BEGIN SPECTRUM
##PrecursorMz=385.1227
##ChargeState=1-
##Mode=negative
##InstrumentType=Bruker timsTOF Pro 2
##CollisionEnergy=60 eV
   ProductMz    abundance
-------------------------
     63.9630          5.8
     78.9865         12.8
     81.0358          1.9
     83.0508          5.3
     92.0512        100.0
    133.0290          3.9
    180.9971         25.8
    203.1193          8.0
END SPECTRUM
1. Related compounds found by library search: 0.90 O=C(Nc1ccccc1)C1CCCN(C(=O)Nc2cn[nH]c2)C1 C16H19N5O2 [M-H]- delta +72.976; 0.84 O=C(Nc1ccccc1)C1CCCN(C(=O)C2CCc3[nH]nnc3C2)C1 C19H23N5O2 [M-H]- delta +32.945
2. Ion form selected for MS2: [M-H]-
3. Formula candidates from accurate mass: C20H22N2O4S (-0.1 ppm), C15H17F3N6O3 (-3.7 ppm), C14H24F2N2O6S (-6.1 ppm), C10H21ClF2N10S (-7.3 ppm), C13H16F2N8O4 (+9.6 ppm); 138 CHNOPSFCl formulas within 10 ppm
4. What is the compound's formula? C20H22N2O4S
5. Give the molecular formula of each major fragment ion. 180.9971 C8H5O3S-, 92.0512 C6H6N-, 78.9865 CH3O2S-
6. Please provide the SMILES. CS(=O)(=O)c1ccccc1C(=O)N1CCCC(C(=O)Nc2ccccc2)C1
